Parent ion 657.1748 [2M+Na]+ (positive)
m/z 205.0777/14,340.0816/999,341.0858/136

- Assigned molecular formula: C14H12FN5O3
- Which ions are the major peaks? 340.0816 C14H12FN5NaO3+
- Structure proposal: NC(=O)c1noc(C2CCCN2c2nc3cc(F)ccc3o2)n1
- MS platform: Bruker timsTOF Pro 2
- Which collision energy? 40 eV
- Collision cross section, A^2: 225.0
